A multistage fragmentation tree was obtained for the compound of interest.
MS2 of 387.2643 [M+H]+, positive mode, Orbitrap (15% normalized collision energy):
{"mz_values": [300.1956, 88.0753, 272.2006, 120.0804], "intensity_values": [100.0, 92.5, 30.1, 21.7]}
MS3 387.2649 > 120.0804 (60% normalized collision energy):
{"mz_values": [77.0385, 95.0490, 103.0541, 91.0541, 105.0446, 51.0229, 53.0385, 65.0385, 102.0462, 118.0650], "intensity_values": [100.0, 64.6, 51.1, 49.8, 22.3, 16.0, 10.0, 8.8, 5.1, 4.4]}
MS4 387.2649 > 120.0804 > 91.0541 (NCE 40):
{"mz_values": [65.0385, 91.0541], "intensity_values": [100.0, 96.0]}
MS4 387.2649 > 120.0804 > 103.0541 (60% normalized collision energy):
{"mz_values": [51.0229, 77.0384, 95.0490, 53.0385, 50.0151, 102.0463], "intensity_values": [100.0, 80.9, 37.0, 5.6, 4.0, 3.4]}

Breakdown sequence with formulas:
C23H35N2O3+ -(C15H25NO3)-> C8H10N+ -(CH3N)-> C7H7+
C23H35N2O3+ -(C15H25NO3)-> C8H10N+ -(H3N)-> C8H7+
Molecular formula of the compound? C23H34N2O3
What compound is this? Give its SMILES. CC(C)C1CCC(C(=O)NC(Cc2ccccc2)C(=O)N2CCOCC2)CC1
